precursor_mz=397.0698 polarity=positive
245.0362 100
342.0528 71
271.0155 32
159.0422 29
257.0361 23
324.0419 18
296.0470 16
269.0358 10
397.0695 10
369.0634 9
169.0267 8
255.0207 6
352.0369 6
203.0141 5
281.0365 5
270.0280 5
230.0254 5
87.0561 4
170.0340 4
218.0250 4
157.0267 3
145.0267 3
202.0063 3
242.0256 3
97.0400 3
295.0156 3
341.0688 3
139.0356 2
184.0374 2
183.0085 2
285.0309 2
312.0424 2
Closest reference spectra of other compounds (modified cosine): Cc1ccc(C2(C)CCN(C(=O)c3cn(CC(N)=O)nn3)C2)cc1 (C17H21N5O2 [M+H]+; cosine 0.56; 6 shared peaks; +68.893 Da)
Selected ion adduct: [M+H]+
Neutral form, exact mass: 396.0616
Formula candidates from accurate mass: C9H10F6N6O5 (+2.1 ppm), C15H11F3N6O2S (+2.3 ppm), C11H16F4N2O7S (+2.7 ppm), C13H22ClN4O2PS2 (+3.8 ppm); 227 CHNOPSFCl formulas within 10 ppm
Q: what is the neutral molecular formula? C15H11F3N6O2S
Contained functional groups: amide, benzene ring, thiazole, aryl fluoride
Structure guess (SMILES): Cc1sc(NC(=O)c2cn(CC(N)=O)nn2)nc1-c1c(F)cc(F)cc1F
Compound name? 1-(carbamoylmethyl)-N-[5-methyl-4-(2,4,6-trifluorophenyl)-1,3-thiazol-2-yl]-1H-1,2,3-triazole-4-carboxamide
MS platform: Bruker timsTOF Pro 2
Which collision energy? 20/40/60 eV combined
CCS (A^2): 191.7
